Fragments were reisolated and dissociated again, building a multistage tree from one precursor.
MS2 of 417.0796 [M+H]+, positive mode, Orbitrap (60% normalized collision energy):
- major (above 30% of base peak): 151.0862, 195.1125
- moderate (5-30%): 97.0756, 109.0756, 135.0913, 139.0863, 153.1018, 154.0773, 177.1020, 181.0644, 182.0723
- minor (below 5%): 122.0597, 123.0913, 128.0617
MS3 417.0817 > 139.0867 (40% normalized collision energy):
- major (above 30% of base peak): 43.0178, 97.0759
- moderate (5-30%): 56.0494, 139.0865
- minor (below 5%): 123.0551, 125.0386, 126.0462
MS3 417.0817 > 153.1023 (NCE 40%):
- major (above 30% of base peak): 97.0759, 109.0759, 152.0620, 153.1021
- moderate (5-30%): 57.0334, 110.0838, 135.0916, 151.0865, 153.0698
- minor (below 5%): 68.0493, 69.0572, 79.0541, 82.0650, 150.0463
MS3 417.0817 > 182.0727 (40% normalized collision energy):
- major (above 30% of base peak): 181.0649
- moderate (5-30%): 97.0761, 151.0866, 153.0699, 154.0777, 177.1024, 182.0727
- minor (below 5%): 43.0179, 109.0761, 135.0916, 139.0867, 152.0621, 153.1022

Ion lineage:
C20H22BrN2O3+ -(C13H11BrO2)-> C7H11N2O+
C20H22BrN2O3+ -(C12H9BrO2)-> C8H13N2O+
C20H22BrN2O3+ -(C7H12BrN2O2)-> C13H10O+
Anyone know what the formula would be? C20H21BrN2O3
What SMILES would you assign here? CC(=O)c1c(C)nn(CC(O)COc2ccc3cc(Br)ccc3c2)c1C
